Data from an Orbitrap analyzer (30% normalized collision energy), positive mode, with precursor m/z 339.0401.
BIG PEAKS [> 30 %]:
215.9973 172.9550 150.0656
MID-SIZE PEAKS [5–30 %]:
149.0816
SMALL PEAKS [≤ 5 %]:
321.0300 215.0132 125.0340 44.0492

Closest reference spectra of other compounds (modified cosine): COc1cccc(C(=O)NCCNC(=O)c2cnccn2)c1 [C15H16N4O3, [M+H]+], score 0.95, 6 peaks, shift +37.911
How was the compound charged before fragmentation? [M+H]+
What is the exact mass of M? 338.0337
Elemental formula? C14H12Cl2N4O2
State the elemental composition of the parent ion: C14H13Cl2N4O2+
In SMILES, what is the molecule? O=C(NCCNC(=O)c1ccc(Cl)cc1Cl)c1cnccn1
